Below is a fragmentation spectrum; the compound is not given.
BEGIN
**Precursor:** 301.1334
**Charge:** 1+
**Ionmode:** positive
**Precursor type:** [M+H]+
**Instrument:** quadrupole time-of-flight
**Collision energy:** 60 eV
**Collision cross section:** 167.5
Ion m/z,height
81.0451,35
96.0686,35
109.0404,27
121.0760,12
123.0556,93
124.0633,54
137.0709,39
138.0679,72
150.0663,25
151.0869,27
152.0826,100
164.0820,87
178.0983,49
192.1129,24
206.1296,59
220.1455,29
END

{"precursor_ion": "C12H21N4O3S+", "fragments": "164.0820 C8H10N3O+, 152.0826 C7H10N3O+, 123.0556 C6H7N2O+", "formula": "C12H20N4O3S", "rdbe": "5", "smiles": "COc1nc(C)cc(N2CC(C)C(CS(N)(=O)=O)C2)n1"}
